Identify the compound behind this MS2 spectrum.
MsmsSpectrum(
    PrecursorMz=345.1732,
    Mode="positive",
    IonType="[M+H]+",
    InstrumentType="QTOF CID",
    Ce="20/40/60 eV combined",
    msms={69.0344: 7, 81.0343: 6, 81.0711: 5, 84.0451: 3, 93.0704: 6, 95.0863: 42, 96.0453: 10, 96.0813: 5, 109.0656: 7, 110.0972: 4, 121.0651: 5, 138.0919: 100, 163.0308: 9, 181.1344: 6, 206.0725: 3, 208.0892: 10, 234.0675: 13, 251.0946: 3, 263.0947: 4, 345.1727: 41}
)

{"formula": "C18H21FN4O2", "name": "N-{1-[3-(3-fluorophenyl)-1,2,4-oxadiazol-5-yl]ethyl}-6,6-dimethyl-3-azabicyclo[3.1.0]hexane-3-carboxamide", "smiles": "c1(-c2cccc(F)c2)noc(C(C)NC(=O)N2CC3C(C2)C3(C)C)n1"}
